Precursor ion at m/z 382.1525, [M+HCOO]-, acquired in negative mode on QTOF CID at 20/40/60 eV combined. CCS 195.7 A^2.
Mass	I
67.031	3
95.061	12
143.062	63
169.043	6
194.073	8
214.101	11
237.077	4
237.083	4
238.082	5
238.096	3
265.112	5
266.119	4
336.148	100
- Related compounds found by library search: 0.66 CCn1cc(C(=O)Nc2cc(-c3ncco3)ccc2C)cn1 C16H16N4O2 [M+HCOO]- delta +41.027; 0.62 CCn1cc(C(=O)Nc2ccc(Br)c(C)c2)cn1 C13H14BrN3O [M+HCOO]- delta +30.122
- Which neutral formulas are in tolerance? C10H21ClFN9O (+0.4 ppm), C18H19N5O2 (+1.3 ppm), C18H27NOS2 (+2.6 ppm); 38 CHNOPSFCl formulas within 10 ppm
- What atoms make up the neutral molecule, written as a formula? C18H19N5O2
- Precursor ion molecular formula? C19H20N5O4-
- Main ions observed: 336.148 C18H18N5O2-; 265.112 C15H13N4O-; 194.073 C12H8N3-; 143.062 C9H7N2-; 95.061 C5H7N2-
- Which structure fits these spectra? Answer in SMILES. CCNC(=O)c1cc(NC(=O)c2cnn(CC)c2)nc2ccccc12
